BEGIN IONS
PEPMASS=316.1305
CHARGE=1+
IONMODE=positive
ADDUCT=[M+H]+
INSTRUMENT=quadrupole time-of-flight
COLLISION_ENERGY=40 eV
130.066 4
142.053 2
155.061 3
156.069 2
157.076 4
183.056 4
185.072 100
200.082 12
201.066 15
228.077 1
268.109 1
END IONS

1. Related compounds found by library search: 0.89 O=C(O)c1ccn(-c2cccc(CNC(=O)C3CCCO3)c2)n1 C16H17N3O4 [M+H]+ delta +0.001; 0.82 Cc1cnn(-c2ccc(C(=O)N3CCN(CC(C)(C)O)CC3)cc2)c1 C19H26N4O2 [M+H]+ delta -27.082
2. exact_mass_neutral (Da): 315.1219
3. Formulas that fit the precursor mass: C16H17N3O4 (+4.2 ppm), C13H18F5NO2 (-8.1 ppm), C10H26N3O2PS2 (+8.9 ppm); 43 CHNOPSFCl formulas within 10 ppm
4. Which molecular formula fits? C16H17N3O4
5. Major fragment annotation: 201.066 C11H9N2O2+, 200.082 C11H10N3O+, 185.072 C11H9N2O+
6. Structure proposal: C(=O)(NCc1cccc(-n2ccc(C(=O)O)n2)c1)C1CCOC1
